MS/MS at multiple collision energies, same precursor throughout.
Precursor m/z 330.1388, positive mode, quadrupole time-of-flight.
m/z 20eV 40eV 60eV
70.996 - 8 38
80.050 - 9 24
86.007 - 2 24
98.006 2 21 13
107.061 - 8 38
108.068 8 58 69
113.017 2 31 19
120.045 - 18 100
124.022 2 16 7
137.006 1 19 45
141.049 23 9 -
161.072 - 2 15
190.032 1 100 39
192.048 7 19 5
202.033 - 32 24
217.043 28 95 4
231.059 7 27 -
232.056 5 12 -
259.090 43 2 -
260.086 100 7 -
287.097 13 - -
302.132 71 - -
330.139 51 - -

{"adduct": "[M+H]+", "fragments": "287.097 C14H15N4OS+; 202.033 C11H8NOS+; 86.007 C3H4NS+", "formula": "C16H19N5OS", "smiles": "CC(C)Oc1ccc(-c2nc(-c3cn(CCN)nn3)cs2)cc1", "name": "2-(4-{2-[4-(propan-2-yloxy)phenyl]-1,3-thiazol-4-yl}-1H-1,2,3-triazol-1-yl)ethan-1-amine"}
